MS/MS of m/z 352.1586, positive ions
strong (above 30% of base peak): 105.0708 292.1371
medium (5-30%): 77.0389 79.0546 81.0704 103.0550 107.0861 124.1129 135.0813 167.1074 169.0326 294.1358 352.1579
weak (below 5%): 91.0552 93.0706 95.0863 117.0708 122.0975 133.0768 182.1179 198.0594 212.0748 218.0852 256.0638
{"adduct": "[M+H]+", "neutral_mass": "351.1504", "formula": "C18H25NO4S", "fragments": "292.1371 C16H22NO2S+; 169.0326 C8H9O2S+; 167.1074 C10H15O2+; 135.0813 C9H11O+; 107.0861 C8H11+; 105.0708 C8H9+; 79.0546 C6H7+; 77.0389 C6H5+", "diagnostic_ions": "77.0389 = phenyl", "smiles": "COC(=O)C1CC2CCCCC2N1S(=O)(=O)c1cc(C)ccc1C", "instrument": "Bruker timsTOF Pro 2", "collision_energy": "stepped 20/40/60 eV", "ccs": "173.9"}
